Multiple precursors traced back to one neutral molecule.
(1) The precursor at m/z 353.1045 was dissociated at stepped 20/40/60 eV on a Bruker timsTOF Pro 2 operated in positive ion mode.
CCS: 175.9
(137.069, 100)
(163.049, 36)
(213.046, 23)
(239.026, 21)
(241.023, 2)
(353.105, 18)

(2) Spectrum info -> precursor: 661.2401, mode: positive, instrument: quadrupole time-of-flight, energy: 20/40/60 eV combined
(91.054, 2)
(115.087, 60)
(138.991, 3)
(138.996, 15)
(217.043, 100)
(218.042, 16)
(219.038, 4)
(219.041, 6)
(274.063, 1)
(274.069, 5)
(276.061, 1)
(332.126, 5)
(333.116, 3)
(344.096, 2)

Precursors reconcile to 330.1153 from 353.1045 as [M+Na]+; 330.1164 from 661.2401 as [2M+H]+.
- Formula: C16H18N4O2S
- Assign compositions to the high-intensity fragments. from the [M+Na]+ precursor, 239.026 C11H8N2NaOS+; 213.046 C10H10N2NaS+; 163.049 C6H8N2NaO2+; 137.069 C5H10N2NaO+
- Structure, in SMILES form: s1cc(Cc2ccccc2)nc1NC(=O)NCC(=O)NC1CC1
